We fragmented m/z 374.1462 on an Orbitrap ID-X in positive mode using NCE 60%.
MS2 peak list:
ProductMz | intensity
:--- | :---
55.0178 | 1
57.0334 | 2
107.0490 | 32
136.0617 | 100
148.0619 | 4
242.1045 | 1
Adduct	[M+H]+
Formula	C17H19N5O5
Np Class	Carbohydrates; Nucleosides
Smiles	OCC1OC(n2cnc3c(NCc4ccc(O)cc4)ncnc32)C(O)C1O
Name	N6-(4-Hydroxybenzyl)-adenosine
Reported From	Solanum lycopersicum, Gastrodia elata
